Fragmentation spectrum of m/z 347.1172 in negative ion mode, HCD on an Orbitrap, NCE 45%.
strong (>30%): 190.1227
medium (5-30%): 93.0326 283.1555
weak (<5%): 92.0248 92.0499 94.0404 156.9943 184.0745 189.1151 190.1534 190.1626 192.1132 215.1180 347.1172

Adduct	[M-H]-
Candidate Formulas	C17H13FN8 (-0.7 ppm), C16H23ClF2N2S (+1.8 ppm), C14H22F2N4S2 (-2.6 ppm), C16H20N4O3S (-3.3 ppm); 43 CHNOPSFCl formulas within 5 ppm
Formula	C16H20N4O3S
Fragments	93.0326 C4H3N3-, 92.0248 C4H2N3-
Groups	amide; sulfonamide; benzene ring; pyrimidine
Smiles	CCC(C)(C)C(=O)Nc1ccc(S(=O)(=O)Nc2ncccn2)cc1
Name	2,2-dimethyl-N-[4-(pyrimidin-2-ylsulfamoyl)phenyl]butanamide
